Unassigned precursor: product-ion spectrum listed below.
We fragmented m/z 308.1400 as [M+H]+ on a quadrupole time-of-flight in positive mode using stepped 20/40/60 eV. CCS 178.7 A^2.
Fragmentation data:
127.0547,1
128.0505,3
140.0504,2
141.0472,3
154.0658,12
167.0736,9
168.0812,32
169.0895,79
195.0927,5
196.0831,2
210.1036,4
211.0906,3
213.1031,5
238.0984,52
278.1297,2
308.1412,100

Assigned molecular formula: C18H17N3O2. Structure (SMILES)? c1ccc2c(-c3nc(C4CCOC4)no3)cc(C3CC3)nc2c1.
